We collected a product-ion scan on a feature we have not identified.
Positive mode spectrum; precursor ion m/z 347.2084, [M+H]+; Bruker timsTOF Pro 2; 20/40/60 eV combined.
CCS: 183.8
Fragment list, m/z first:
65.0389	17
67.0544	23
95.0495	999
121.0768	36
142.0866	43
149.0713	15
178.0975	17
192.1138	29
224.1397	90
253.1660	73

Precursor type [M+H]+; M(neutral) = 347.2084 - 1.0073 = 346.2011 Da.
Taking C18H26N4O3 from the 28 candidates at 10 ppm (+1.8 ppm error, RDBE 8).
Product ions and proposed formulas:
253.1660 C12H21N4O2+, loss of C6H6O
224.1397 C11H18N3O2+, loss of C7H9NO
142.0866 C7H12NO2+, loss of C11H15N3O
121.0768 C7H9N2+, loss of C11H18N2O3
95.0495 C6H7O+, loss of C12H20N4O2
Substructure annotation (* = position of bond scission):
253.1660 *NCC1CC(=O)N(CCOC)C1c1cnn(C)c1
224.1397 *C1CC(=O)N(CCOC)C1c1cnn(C)c1
142.0866 *C1CC(=O)N(CCOC)C1*
95.0495 *Cc1occc1C
Candidate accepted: C(NCC1CC(=O)N(CCOC)C1c1cnn(C)c1)c1occc1C, C18H26N4O3.
